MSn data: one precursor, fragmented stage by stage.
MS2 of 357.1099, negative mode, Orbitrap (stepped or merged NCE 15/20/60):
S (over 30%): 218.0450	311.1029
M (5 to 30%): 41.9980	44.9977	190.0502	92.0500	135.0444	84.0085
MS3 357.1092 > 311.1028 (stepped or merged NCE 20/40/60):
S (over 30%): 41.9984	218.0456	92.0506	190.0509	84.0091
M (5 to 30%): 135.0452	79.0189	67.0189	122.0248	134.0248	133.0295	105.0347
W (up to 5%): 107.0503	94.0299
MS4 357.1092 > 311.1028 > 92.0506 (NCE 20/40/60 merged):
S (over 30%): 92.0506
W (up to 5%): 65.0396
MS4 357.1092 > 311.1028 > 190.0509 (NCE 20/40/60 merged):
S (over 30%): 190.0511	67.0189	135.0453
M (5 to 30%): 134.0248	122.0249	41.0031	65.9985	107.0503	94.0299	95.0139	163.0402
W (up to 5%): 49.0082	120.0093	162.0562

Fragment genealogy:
C18H17N2O6- -(CH2O2)-> C17H15N2O4- -(C11H9NO4)-> C6H6N-
C18H17N2O6- -(CH2O2)-> C17H15N2O4- -(C7H7NO)-> C10H8NO3-
{"adduct": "[M+HCOO]-", "formula": "C17H16N2O4", "smiles": "O=C(NCC(O)c1ccc(-c2ccco2)o1)Nc1ccccc1"}
